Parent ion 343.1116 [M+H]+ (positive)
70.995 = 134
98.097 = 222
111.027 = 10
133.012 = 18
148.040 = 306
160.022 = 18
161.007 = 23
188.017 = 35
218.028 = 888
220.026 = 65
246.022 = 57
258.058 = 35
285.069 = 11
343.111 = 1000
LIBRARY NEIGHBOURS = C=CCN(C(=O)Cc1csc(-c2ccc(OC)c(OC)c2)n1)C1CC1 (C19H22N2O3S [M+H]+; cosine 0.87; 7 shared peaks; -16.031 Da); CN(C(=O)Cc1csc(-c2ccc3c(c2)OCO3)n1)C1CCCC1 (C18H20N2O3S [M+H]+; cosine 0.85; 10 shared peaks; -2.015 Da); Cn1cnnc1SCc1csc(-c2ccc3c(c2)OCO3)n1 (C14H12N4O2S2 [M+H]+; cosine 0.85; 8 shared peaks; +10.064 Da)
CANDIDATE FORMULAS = C18H18N2O3S (+1.5 ppm), C15H22ClF3OS (+3.3 ppm), C11H15FN8O2S (+6.0 ppm); 89 CHNOPSFCl formulas within 10 ppm
FORMULA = C18H18N2O3S
FRAGMENTS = 246.022 C12H8NO3S+, 218.028 C11H8NO2S+, 98.097 C6H12N+
SMILES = C(=C)CN(CC=C)C(=O)Cc1csc(-c2ccc3c(c2)OCO3)n1
INSTRUMENT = Bruker timsTOF Pro 2
COLLISION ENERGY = 20/40/60 eV combined
CCS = 181.6
